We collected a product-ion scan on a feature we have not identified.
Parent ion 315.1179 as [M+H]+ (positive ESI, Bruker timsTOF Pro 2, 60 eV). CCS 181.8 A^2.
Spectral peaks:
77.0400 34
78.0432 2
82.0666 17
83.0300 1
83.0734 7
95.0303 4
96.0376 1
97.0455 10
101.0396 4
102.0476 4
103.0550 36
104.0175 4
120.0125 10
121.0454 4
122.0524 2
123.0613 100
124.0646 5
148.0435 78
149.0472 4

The [M+H]+ assignment implies a neutral mass of 315.1179 - 1.0073 = 314.1106 Da.
With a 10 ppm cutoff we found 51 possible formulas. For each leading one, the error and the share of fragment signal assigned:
C12H13F3N6O +1.1 ppm, 99%
C14H19FN2O3S +1.9 ppm, 100%
C9H14F4N6O2 -2.6 ppm, 100%
C10H18F3N4O2P -4.2 ppm, 100%
C8H20FN6O2PS +5.1 ppm, 99%
No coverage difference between C14H19FN2O3S and C9H14F4N6O2 was observed; formula = C14H19FN2O3S (+1.9 ppm, RDBE 6).
Observed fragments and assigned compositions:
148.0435 C5H10NO2S+, loss of C9H10FNO
123.0613 C8H8F+, loss of C6H12N2O3S
121.0454 C8H6F+, loss of C6H14N2O3S
120.0125 C3H6NO2S+, loss of C11H14FNO
104.0175 C3H6NOS+, loss of C11H14FNO2
97.0455 C6H6F+, loss of C8H14N2O3S
82.0666 C5H8N+, loss of C9H12FNO3S
Fragment-to-structure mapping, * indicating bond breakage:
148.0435 *CN1CCS(=O)(=O)CC1
123.0613 *Cc1ccc(C)c(F)c1
121.0454 *Cc1ccc(C)c(F)c1
97.0455 *c1ccc(*)c(F)c1
What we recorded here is 2-(1,1-dioxo-1lambda6-thiomorpholin-4-yl)-N-[(3-fluoro-4-methylphenyl)methyl]acetamide, with formula C14H19FN2O3S and SMILES Cc1ccc(CNC(=O)CN2CCS(=O)(=O)CC2)cc1F.
